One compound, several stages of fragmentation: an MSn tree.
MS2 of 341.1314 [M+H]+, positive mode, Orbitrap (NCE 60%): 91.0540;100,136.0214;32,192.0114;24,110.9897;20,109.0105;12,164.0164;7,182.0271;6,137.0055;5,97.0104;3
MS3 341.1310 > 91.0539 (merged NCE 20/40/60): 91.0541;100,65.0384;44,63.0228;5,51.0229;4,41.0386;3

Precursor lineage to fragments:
C19H21N2O2S+ -(C12H14N2O2S)-> C7H7+
1. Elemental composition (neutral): C19H20N2O2S
2. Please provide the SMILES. CC(CCc1ccccc1)NC(=O)Cc1cc(-c2cccs2)on1
